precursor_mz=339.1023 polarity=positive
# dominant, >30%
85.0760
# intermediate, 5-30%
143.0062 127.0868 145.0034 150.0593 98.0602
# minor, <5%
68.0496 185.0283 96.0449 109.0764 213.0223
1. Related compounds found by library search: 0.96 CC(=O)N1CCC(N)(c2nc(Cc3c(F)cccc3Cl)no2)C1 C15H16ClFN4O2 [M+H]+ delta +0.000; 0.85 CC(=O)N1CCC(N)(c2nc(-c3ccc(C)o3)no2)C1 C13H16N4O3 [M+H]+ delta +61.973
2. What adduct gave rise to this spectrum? [M+H]+
3. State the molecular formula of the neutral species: C15H16ClFN4O2
4. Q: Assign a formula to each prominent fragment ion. 150.0593 C8H7FN2+; 143.0062 C7H5ClF+; 127.0868 C6H11N2O+; 98.0602 C5H8NO+; 85.0760 C4H9N2+
5. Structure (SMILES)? CC(=O)N1CCC(N)(c2nc(Cc3cccc(Cl)c3F)no2)C1
6. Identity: 1-(3-amino-3-{3-[(3-chloro-2-fluorophenyl)methyl]-1,2,4-oxadiazol-5-yl}pyrrolidin-1-yl)ethan-1-one
7. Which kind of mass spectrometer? Bruker timsTOF Pro 2
8. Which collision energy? 40 eV
9. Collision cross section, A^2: 165.5
